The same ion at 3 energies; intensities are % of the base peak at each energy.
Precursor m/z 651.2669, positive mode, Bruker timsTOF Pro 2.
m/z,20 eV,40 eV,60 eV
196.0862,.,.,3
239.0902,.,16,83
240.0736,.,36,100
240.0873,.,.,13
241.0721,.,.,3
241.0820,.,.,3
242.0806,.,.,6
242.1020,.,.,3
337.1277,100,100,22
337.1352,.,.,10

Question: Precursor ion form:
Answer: [2M+Na]+
Question: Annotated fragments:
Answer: 337.1277 C16H18N4NaO3+, 239.0902 C11H12N4NaO+
Question: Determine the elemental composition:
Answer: C16H18N4O3
Question: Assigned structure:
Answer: Cc1ccc(-n2nnc(C(=O)NC(C(=O)O)C3CC3)c2C)cc1
